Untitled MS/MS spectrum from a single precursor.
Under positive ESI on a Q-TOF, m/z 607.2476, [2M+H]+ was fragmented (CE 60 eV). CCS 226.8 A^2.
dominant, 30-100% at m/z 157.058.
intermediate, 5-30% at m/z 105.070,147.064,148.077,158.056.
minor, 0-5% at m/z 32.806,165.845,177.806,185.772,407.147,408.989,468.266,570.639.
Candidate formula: C13H16F3N3O2
Identify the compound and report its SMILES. O=C(CNC(=O)NCCc1ccccc1)NCC(F)(F)F
